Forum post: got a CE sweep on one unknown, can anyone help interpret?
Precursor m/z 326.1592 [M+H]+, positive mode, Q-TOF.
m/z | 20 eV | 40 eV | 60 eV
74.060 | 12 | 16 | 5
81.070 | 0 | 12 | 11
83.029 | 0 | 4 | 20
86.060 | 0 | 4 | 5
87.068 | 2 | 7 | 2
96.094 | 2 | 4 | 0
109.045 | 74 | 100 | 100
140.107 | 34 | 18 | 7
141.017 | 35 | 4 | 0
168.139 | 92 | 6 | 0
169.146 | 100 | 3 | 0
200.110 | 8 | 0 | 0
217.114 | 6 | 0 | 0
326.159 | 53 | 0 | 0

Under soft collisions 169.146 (C10H19NO+) leads; under hard collisions 109.045 (C7H6F+) leads.
fragments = 169.146 C10H19NO+; 168.139 C10H18NO+; 141.017 C7H6FS+; 140.107 C8H14NO+; 109.045 C7H6F+; 81.070 C6H9+; 74.060 C3H8NO+
formula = C17H24FNO2S
smiles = c1cccc(F)c1CS(=O)C(C)C(=O)NCC1CCCCC1
